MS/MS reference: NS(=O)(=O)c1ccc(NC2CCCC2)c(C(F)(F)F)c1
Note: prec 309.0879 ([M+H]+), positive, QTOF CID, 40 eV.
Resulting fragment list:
69.071 (68, C5H9+), 128.032 (20), 140.032 (91), 141.039 (96), 156.026 (131), 160.038 (999, C7H5F3N+), 176.032 (677), 221.020 (953, C7H7F2N2O2S+), 223.014 (65, C10H5F2N2S+), 223.999 (169, C7H5F3NO2S+)
